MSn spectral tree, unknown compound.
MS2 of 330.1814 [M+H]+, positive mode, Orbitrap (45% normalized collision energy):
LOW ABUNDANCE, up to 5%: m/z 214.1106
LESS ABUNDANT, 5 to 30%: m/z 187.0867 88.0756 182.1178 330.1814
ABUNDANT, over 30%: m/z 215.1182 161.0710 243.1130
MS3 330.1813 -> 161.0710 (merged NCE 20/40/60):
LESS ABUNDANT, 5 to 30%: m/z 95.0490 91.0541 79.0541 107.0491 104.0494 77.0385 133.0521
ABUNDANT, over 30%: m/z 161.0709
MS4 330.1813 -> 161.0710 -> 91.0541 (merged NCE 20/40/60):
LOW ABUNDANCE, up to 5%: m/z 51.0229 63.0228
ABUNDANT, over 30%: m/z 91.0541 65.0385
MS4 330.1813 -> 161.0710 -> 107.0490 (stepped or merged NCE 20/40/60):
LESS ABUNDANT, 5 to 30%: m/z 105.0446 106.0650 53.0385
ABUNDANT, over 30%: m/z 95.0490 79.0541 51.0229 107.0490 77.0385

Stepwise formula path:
C18H24N3O3+ -(C9H15NO2)-> C9H9N2O+ -(C2H2N2)-> C7H7O+
Q: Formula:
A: C18H23N3O3
Q: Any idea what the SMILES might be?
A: Cc1ccc2oc(N3CCC(C(=O)N4CCOCC4)CC3)nc2c1
